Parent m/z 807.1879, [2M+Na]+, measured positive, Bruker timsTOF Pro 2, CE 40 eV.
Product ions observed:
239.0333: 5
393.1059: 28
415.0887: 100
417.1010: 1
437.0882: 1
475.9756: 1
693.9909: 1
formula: C19H15F3N2O4
precursor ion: C38H30F6N4NaO8+
